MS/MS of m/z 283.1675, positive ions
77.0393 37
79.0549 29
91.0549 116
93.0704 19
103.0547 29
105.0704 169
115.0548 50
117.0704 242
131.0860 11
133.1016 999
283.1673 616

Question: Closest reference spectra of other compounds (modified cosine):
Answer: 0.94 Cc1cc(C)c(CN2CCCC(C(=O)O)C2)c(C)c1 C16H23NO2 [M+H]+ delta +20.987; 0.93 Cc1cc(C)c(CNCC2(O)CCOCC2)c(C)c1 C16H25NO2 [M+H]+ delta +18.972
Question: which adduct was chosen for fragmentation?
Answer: [M+H]+
Question: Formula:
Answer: C15H18N6
Question: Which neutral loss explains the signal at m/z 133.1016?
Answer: C5H6N6
Question: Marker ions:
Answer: 91.0549 = benzyl/tropylium; 77.0393 = phenyl
Question: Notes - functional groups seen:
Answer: benzene ring; imidazole; pyrimidine
Question: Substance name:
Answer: 9-{[3-(propan-2-yl)phenyl]methyl}-9H-purine-2,6-diamine
Question: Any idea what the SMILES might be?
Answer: CC(C)c1cccc(Cn2cnc3c(N)nc(N)nc32)c1
Question: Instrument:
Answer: Bruker timsTOF Pro 2
Question: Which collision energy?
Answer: stepped 20/40/60 eV
Question: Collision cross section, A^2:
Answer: 170.6
